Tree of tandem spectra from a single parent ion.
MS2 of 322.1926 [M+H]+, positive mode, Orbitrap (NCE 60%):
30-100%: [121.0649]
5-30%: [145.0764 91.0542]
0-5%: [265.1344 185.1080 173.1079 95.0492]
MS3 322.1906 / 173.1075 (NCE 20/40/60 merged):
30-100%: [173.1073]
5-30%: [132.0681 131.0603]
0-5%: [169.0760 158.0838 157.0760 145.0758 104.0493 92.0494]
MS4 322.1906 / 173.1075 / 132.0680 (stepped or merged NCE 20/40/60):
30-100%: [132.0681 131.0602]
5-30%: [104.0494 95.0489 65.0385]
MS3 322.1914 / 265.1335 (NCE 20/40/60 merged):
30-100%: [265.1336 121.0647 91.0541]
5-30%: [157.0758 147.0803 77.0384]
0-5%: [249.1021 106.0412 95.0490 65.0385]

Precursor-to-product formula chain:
C20H24N3O+, minus C9H11NO gives C11H13N2+, minus C3H5 gives C8H8N2+
C20H24N3O+, minus C3H7N gives C17H17N2O+
Determine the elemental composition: C20H23N3O. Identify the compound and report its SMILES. COc1ccc(CN2CCCC(c3nc4ccccc4[nH]3)C2)cc1.
